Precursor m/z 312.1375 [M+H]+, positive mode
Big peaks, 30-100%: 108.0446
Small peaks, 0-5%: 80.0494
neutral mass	311.1304
candidate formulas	C14H21N3O3S (-0.4 ppm), C16H22ClNO3 (+4.5 ppm), C13H26ClNO3S (-6.3 ppm), C11H20ClF2N5O (-7.1 ppm), C10H21N3O8 (-8.5 ppm); 35 CHNOPSFCl formulas within 10 ppm
formula	C14H21N3O3S
smiles	[nH]1ccc(C(=O)NC2CCN(S(=O)(=O)C3CC3)CC2)c1C
instrument	Bruker timsTOF Pro 2
collision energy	stepped 20/40/60 eV
ccs	168.3
